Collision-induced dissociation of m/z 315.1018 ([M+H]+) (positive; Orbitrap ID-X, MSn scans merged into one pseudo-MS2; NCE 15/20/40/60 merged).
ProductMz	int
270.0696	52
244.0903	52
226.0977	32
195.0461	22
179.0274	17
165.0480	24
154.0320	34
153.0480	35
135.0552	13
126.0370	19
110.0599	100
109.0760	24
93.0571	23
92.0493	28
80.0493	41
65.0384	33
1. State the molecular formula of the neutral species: C14H14N6OS
2. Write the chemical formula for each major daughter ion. 154.0320 C7H8NOS+, 135.0552 C7H7N2O+, 126.0370 C6H8NS+, 109.0760 C6H9N2+, 93.0571 C6H7N+, 92.0493 C6H6N+, 80.0493 C5H6N+
3. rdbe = 11
4. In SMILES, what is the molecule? Cc1sc(-n2cnnn2)c(C(=O)NCc2ccccn2)c1C
